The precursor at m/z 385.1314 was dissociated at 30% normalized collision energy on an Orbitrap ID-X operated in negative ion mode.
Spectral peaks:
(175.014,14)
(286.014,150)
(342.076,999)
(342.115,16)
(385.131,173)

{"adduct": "[M-H]-", "formula": "C21H23ClN2O3", "fragments": "342.076 C18H15ClN2O3-, 286.014 C14H7ClN2O3-", "smiles": "CCCN1C(=O)C(C)(C)COc2ccc(NC(=O)c3ccc(Cl)cc3)cc21"}
